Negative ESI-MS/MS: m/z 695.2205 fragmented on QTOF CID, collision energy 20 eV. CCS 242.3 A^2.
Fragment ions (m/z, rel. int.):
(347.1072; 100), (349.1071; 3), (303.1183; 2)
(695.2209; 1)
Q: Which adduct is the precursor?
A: [2M-H]-
Q: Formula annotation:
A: C17H20N2O4S
